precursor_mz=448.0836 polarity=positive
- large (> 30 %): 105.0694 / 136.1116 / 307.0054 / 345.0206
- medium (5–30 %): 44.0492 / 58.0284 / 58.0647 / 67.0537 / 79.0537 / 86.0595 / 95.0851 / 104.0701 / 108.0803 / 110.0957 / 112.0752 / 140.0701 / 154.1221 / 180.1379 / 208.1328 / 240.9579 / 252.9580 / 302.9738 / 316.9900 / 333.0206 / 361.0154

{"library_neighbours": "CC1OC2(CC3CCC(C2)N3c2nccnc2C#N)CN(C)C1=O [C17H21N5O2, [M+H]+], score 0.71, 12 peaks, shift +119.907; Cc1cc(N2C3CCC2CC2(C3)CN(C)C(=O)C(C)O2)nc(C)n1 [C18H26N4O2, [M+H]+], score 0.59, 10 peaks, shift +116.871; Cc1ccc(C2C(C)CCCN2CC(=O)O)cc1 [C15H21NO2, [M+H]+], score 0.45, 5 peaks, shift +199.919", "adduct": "[M+H]+", "neutral_mass": "447.0769", "formula": "C18H21BrF3N3O2", "fragments": "345.0206 C14H13BrF3N2+; 307.0054 C11H11BrF3N2+; 240.9579 C6H5BrF3N2+; 208.1328 C12H18NO2+; 140.0701 C7H10NO2+; 136.1116 C9H14N+; 105.0694 C8H9+; 58.0647 C3H8N+", "smiles": "CC1OC2(CC3CCC(C2)N3c2ncc(C(F)(F)F)cc2Br)CN(C)C1=O", "instrument": "Orbitrap ID-X", "collision_energy": "NCE 45"}
